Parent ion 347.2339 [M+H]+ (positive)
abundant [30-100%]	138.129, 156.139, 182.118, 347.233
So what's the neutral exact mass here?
346.2256
Formulas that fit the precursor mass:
C20H30N2O3 (+2.8 ppm), C20H33ClF2 (+7.9 ppm), C17H31F5O (-8.3 ppm), C25H30O (-8.8 ppm), C17H32ClFN4 (-9.6 ppm); 20 CHNOPSFCl formulas within 10 ppm
Which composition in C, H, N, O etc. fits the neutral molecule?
C20H30N2O3
Propose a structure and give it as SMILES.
COc1cccc(CCCNC(=O)N2CCC(C3CCCO3)CC2)c1
Library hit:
N-[3-(3-methoxyphenyl)propyl]-4-(oxolan-2-yl)piperidine-1-carboxamide
MS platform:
Bruker timsTOF Pro 2
Collision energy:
20 eV
CCS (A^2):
183.5
